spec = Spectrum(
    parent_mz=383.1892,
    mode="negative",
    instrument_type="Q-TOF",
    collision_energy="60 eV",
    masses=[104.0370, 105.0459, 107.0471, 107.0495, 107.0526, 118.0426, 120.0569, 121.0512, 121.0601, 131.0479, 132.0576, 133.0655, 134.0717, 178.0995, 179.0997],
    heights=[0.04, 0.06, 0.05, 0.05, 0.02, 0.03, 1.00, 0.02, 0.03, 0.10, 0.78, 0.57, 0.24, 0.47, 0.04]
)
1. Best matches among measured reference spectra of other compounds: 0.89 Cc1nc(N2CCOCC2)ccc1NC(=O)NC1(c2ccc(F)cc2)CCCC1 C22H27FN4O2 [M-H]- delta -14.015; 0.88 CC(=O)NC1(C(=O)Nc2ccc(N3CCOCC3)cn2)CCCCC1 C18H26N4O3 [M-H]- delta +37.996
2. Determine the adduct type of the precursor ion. [M-H]-
3. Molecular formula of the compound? C21H25FN4O2
4. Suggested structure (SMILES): O=C(Nc1ccc(N2CCOCC2)nc1)NC1(c2ccc(F)cc2)CCCC1
